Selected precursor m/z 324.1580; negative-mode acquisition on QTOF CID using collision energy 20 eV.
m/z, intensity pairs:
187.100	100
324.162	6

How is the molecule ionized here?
[M-H]-
What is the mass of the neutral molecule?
325.1651
Formulas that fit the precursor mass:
C16H19N7O (+0.5 ppm), C13H28FN3OS2 (-1.6 ppm), C15H23F4NO2 (-3.7 ppm), C10H21F2N7O3 (-6.5 ppm); 30 CHNOPSFCl formulas within 10 ppm
Identify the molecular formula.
C16H19N7O
What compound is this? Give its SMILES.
N#Cc1ccc(N2CCN(C(=O)Nc3cnn(CC)c3)CC2)nc1
What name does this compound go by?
4-(5-cyanopyridin-2-yl)-N-(1-ethyl-1H-pyrazol-4-yl)piperazine-1-carboxamide
